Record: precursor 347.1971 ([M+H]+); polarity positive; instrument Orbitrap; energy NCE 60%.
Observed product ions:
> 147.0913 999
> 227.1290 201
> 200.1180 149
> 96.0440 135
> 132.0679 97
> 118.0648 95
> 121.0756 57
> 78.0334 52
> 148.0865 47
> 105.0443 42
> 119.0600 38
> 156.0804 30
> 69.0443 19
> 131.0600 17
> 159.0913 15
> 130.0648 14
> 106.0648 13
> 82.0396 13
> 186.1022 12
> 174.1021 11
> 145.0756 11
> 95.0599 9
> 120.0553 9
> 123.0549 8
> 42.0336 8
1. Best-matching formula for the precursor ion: C20H23N6+
2. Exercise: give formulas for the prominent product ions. 227.1290 C13H15N4+; 147.0913 C9H11N2+; 132.0679 C8H8N2+; 121.0756 C7H9N2+; 118.0648 C8H8N+
3. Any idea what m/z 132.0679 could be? C8H8N2+
4. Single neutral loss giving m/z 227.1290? C7H8N2
5. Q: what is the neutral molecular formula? C20H22N6
6. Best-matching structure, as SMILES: C1CN(c2nc(-c3cccc(C)c3)nnc2C)CCN1c1ccccn1
7. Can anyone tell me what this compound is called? 6-METHYL-3-(3-METHYLPHENYL)-5-[4-(PYRIDIN-2-YL)PIPERAZIN-1-YL]-1,2,4-TRIAZINE
